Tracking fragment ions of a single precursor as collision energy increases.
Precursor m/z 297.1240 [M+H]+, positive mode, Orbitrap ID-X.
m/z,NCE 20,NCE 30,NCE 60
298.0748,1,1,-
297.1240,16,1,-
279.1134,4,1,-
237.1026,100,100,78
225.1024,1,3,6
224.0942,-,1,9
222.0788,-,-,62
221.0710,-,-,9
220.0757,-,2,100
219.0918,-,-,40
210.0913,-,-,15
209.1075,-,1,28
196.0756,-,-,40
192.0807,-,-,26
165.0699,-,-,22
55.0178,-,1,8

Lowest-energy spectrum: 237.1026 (C15H13N2O+) on top. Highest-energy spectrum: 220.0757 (C15H10NO+) on top.
fragments: 237.1026 C15H13N2O+; 222.0788 C14H10N2O+; 220.0757 C15H10NO+; 219.0918 C15H11N2+; 210.0913 C14H12NO+; 209.1075 C14H13N2+; 192.0807 C14H10N+; 165.0699 C13H9+
formula: C17H16N2O3
class: Indolines
smiles: Cc1c[nH]c(C=C2C(=O)Nc3ccccc32)c1CCC(=O)O
